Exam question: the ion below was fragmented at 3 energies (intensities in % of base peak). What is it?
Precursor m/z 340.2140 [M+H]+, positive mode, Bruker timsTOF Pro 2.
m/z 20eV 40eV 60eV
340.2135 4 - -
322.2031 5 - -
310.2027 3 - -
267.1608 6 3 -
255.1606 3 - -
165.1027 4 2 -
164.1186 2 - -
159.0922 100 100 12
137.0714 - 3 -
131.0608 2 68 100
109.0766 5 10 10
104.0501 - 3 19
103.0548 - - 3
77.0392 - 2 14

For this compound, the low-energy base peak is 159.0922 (C10H11N2+) and the high-energy base peak is 131.0608 (C8H7N2+).
{"fragments": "159.0922 C10H11N2+; 131.0608 C8H7N2+; 104.0501 C7H6N+; 77.0392 C6H5+", "formula": "C19H25N5O", "smiles": "c1ccc2c(CNC3CCOC3c3cnn(C)c3C)nn(CC)c2c1"}
